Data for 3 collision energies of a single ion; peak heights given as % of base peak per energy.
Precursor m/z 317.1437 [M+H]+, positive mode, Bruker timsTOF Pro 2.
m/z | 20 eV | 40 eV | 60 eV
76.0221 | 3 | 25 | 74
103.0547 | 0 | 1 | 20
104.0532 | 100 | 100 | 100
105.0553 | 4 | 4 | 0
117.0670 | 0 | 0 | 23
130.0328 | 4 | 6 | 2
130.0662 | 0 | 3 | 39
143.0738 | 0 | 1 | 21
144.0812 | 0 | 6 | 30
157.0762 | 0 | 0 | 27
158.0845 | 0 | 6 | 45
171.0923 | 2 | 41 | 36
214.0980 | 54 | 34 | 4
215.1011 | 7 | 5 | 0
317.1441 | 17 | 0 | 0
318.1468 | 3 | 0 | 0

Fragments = 214.0980 C12H12N3O+; 171.0923 C11H11N2+; 158.0845 C10H10N2+; 157.0762 C10H9N2+; 130.0662 C9H8N+; 104.0532 C4H10NS+; 103.0547 C8H7+; 76.0221 C2H6NS+
Formula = C16H20N4OS
Name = N-{2-[4-(1H-pyrazol-1-yl)phenyl]ethyl}thiomorpholine-4-carboxamide
Smiles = O=C(NCCc1ccc(-n2cccn2)cc1)N1CCSCC1
